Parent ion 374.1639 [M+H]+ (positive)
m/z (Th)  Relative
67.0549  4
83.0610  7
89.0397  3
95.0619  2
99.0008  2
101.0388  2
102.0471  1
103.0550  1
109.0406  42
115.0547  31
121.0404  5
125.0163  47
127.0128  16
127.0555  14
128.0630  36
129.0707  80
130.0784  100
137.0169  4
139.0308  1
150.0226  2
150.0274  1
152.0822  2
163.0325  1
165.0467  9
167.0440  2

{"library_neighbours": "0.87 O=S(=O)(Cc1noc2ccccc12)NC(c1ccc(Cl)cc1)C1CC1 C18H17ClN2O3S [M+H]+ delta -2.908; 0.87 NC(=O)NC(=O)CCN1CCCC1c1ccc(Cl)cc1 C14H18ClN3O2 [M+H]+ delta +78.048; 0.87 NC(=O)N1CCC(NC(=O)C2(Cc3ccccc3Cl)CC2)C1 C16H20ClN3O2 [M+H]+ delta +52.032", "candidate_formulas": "C20H24ClN3O2 (+2.5 ppm), C10H24FN7O5S (+6.0 ppm), C13H29ClFN5S2 (+7.9 ppm); 74 CHNOPSFCl formulas within 10 ppm", "formula": "C20H24ClN3O2", "fragments": "130.0784 C10H10+; 129.0707 C10H9+; 128.0630 C10H8+; 125.0163 C7H6Cl+; 115.0547 C9H7+", "diagnostic_ions": "125.0163 = chlorobenzyl", "smiles": "Cc1c(C(=O)NC2CC(c3ccc(Cl)cc3)C2)cnn1C1CCOCC1", "instrument": "Bruker timsTOF Pro 2", "collision_energy": "60 eV", "ccs": "205.5"}
